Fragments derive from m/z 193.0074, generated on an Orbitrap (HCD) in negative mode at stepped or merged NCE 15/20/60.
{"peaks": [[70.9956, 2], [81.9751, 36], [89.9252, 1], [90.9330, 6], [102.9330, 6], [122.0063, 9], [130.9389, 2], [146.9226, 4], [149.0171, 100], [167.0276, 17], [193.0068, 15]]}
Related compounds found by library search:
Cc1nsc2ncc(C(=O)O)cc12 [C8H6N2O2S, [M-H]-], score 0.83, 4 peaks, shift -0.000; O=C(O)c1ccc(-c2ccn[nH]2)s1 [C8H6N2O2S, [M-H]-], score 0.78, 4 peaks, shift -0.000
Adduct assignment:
[M-H]-
Which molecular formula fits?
C8H6N2O2S
Functional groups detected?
carboxylic acid, thiophene, pyrimidine
Name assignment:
7-methylthieno[3,2-d]pyrimidine-4-carboxylic acid
Structure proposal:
Cc1csc2c(C(=O)O)ncnc12
